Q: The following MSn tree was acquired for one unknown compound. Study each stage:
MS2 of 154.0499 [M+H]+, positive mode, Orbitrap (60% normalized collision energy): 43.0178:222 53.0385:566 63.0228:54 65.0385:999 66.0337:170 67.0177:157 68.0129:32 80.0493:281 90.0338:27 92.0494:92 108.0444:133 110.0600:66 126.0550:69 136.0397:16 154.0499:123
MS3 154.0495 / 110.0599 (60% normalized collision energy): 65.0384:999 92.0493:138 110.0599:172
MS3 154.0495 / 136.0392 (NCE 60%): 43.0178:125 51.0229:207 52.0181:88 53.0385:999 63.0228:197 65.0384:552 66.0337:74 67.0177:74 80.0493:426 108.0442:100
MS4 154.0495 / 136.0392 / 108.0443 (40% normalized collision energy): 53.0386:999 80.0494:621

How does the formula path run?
C7H8NO3+, minus CO2 gives C6H8NO+
C7H8NO3+, minus H2O gives C7H6NO2+, minus CO gives C6H6NO+
formula	C7H7NO3
smiles	Cc1cc(=O)[nH]cc1C(=O)O
